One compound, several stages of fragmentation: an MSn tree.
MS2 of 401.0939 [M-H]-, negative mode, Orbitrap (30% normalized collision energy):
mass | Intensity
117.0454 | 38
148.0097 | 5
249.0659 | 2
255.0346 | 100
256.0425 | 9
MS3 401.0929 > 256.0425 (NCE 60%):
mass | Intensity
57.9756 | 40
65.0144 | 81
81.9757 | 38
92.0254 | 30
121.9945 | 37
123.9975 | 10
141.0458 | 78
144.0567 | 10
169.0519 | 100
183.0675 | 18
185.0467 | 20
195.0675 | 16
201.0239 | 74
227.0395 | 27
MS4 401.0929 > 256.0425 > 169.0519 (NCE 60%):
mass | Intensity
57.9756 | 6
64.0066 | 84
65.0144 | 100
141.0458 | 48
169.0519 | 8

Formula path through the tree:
C19H13N8OS- -(C7H5N4)-> C12H8N4OS-
What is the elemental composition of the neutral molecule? C19H14N8OS. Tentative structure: O=c1cc(CSc2nnnn2-c2ccccc2)nc2nc(-c3ccccc3)[nH]n12. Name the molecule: 2-phenyl-5-{[(1-phenyl-1H-tetrazol-5-yl)sulfanyl]methyl}[1,2,4]triazolo[1,5-a]pyrimidin-7(4H)-one.
